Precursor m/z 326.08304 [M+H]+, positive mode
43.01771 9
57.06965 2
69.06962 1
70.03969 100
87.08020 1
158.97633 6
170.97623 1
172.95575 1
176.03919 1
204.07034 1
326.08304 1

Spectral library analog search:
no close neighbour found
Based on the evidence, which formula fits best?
C15H17Cl2N3O
Determine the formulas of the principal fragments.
70.03969 C2H4N3+
Name:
Diniconazole
What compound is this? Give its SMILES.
CC(C)(C)C(O)C(=Cc1ccc(Cl)cc1Cl)n1cncn1
Instrument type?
Orbitrap ID-X
CE:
NCE 45
